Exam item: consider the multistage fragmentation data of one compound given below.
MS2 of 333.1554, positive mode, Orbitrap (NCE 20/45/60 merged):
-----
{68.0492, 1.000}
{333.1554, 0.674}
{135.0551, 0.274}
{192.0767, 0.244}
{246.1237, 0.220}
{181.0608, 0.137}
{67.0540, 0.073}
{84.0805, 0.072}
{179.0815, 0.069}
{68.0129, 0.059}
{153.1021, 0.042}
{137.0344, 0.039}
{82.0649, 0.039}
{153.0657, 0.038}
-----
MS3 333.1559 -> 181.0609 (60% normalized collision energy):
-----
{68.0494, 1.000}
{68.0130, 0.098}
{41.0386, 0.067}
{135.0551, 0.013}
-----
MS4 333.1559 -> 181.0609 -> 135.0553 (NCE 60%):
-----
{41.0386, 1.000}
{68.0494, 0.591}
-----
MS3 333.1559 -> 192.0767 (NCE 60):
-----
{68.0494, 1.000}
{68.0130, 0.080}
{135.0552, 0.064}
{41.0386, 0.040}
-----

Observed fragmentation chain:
C16H21N4O4+ -(C8H12N2O)-> C8H9N2O3+ -(CH2O2)-> C7H7N2O+
C16H21N4O4+ -(C7H11NO2)-> C9H10N3O2+
How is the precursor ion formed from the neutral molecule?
[M+H]+
Top-ranked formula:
C16H20N4O4
Translate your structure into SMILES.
O=C(c1cc(=O)[nH]c(C2CC2)n1)N1CCC(N2CCOC2=O)CC1
